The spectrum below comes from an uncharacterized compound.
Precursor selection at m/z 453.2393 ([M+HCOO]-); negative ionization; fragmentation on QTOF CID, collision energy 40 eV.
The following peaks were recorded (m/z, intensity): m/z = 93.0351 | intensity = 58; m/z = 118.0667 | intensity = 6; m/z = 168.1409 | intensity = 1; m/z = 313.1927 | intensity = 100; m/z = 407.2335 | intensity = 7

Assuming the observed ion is [M+HCOO]-, M is 453.2393 - 44.9982 = 408.2411 Da.
Mass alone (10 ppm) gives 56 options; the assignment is C25H32N2O3, error -0.5 ppm, RDBE 11.
Interpreting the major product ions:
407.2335 C25H31N2O3-, loss of formic acid from the adduct (CH2O2)
313.1927 C19H25N2O2-, loss of C7H8O3
118.0667 C8H8N-, loss of C18H25NO5
93.0351 C6H5O-, loss of C20H28N2O4
Matched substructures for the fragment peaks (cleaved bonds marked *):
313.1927 *Cc1ccc(CNC(=O)C2CCN(C(=O)C(C)(C)C)CC2)cc1
118.0667 *Cc1ccc(CN*)cc1
93.0351 *Oc1ccccc1
Conclusion: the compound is CC(C)(C)C(=O)N1CCC(C(=O)NCc2ccc(COc3ccccc3)cc2)CC1, formula C25H32N2O3.
